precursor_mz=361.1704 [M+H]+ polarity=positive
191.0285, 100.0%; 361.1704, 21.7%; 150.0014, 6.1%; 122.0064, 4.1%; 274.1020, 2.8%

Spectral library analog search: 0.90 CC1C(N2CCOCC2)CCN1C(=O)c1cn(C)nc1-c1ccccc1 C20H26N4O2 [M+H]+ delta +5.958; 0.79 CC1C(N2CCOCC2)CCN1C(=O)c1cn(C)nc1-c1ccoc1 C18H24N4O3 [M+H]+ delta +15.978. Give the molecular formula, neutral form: C18H24N4O2S. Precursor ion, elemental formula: C18H25N4O2S+. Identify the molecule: 4-[(2R,3R)-2-methyl-1-[1-methyl-3-(thiophen-2-yl)-1H-pyrazole-4-carbonyl]pyrrolidin-3-yl]morpholine. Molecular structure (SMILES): CC1C(N2CCOCC2)CCN1C(=O)c1cn(C)nc1-c1cccs1. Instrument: Bruker timsTOF Pro 2. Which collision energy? 20/40/60 eV combined. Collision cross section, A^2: 183.4.
